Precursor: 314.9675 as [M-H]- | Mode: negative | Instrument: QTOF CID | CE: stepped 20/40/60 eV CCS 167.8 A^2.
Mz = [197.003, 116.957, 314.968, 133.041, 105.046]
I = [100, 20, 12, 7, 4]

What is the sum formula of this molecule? C11H9ClN2O3S2
Major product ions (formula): 197.003 C7H5N2O3S-; 116.957 C4H2ClS-
Structure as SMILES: NS(=O)(=O)c1ccc(NC(=O)c2sccc2Cl)cc1
